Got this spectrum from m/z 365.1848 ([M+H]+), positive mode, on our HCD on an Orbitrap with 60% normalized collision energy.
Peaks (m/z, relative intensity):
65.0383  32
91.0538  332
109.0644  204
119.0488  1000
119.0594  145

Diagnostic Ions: 91.0538 = benzyl/tropylium
Formula: C22H24N2O3
Rdbe: 12
Smiles: O=C(NC1CCN(C(=O)c2ccc(C)cc2)CC1)C1Cc2ccccc2O1
